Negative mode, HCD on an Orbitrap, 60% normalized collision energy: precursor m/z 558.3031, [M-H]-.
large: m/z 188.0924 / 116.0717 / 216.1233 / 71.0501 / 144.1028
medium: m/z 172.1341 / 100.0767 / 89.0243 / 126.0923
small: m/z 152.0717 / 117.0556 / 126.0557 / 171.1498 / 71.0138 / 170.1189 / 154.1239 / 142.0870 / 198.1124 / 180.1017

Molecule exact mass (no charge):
559.3105
Formula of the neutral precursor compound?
C26H45N3O10
Interpreted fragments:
216.1233 C10H18NO4-, 188.0924 C8H14NO4-, 172.1341 C9H18NO2-, 144.1028 C7H14NO2-, 126.0923 C7H12NO-, 116.0717 C5H10NO2-, 100.0767 C5H10NO-, 71.0501 C4H7O-
Structure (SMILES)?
CC(O)C(=O)NC(C(=O)OC(C(=O)NC(C(=O)OC(C)C(=O)NC(C(=O)O)C(C)C)C(C)C)C(C)C)C(C)C
